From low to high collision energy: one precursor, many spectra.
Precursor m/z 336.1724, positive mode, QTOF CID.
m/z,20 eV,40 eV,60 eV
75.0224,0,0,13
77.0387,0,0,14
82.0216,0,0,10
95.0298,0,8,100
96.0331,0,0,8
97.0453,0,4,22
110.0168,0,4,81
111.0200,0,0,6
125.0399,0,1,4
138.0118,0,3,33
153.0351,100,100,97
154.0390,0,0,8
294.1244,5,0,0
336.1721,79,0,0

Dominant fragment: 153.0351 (C8H6FO2+) at low energy, 95.0298 (C6H4F+) at high energy.
Question: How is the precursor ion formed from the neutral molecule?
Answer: [M+H]+
Question: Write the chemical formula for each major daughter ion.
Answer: 153.0351 C8H6FO2+, 97.0453 C6H6F+, 95.0298 C6H4F+, 82.0216 C5H3F+, 77.0387 C6H5+, 75.0224 C6H3+
Question: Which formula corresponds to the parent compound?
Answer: C17H22FN3O3
Question: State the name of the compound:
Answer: (3aR,7aS)-5-(5-fluoro-2-methoxybenzoyl)-1-(propan-2-yl)-octahydro-1H-imidazo[4,5-c]pyridin-2-one
Question: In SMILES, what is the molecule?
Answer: COc1ccc(F)cc1C(=O)N1CCC2C(C1)NC(=O)N2C(C)C
